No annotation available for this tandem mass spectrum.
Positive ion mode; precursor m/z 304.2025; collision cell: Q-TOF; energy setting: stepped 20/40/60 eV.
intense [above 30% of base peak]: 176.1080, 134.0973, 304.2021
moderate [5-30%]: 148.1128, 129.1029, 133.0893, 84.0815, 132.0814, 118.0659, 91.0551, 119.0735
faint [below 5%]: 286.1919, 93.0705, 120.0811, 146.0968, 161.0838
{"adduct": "[M+H]+", "formula": "C17H25N3O2", "smiles": "CN(C)c1cccc(CCC(=O)NC2CCCCNC2=O)c1"}
